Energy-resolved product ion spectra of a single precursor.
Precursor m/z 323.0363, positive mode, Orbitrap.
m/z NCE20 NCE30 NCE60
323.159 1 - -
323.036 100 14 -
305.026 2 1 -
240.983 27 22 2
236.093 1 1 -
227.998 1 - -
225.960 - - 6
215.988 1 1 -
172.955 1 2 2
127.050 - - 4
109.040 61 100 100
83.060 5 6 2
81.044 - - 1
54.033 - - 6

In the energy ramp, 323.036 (C13H12ClN4O2S+) starts as the base peak and 109.040 (C5H5N2O+) ends as it.
Which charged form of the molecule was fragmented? [M+H]+
Q: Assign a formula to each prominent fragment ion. 240.983 C9H6ClN2O2S+, 109.040 C5H5N2O+
What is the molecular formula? C13H11ClN4O2S
Structure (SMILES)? COc1ccc(Cl)c2sc(NC(=O)c3ccnn3C)nc12
